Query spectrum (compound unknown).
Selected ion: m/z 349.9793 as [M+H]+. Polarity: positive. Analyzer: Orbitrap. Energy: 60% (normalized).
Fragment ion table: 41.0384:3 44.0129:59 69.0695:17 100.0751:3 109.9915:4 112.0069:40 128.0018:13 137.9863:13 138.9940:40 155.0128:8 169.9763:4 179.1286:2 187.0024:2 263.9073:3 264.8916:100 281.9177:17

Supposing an [M+H]+ ion, M works out to 349.9793 - 1.0073 = 348.9720 Da.
Elemental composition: C12H13ClINO, -2.9 ppm, RDBE 6.
Assigned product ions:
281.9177 C7H6ClINO+, loss of C5H8
264.8916 C7H3ClIO+, loss of C5H11N
155.0128 C7H6ClNO+, loss of C5H8I
138.9940 C7H4ClO+, loss of C5H10IN
137.9863 C7H3ClO+, loss of C5H11IN
112.0069 C6H5Cl+, loss of C6H9INO
109.9915 C6H3Cl+, loss of C6H11INO
69.0695 C5H9+, loss of C7H5ClINO
44.0129 CH2NO+, loss of C11H12ClI
Fragmentation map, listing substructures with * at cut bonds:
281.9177 *NC(=O)c1cc(I)ccc1Cl
264.8916 *C(=O)c1cc(I)ccc1Cl
155.0128 *NC(=O)c1cc(*)ccc1Cl
138.9940 *C(=O)c1cc(*)ccc1Cl
ID: O=C(NC1CCCC1)c1cc(I)ccc1Cl  FORMULA: C12H13ClINO
